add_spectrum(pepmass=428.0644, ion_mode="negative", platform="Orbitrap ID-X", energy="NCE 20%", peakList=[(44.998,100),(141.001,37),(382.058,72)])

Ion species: [M+HCOO]-. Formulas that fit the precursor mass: C17H18FNO4S2 (+0.2 ppm), C12H10F5N5O4 (+2.4 ppm), C11H24Cl2FN3O2S2 (-2.4 ppm), C9H18Cl2F3N7S (-3.0 ppm); 81 CHNOPSFCl formulas within 5 ppm. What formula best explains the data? C17H18FNO4S2. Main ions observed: 382.058 C17H17FNO4S2-. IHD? 9. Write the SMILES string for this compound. O=S(=O)(c1ccccc1)C1CCN(S(=O)(=O)Cc2cccc(F)c2)C1.
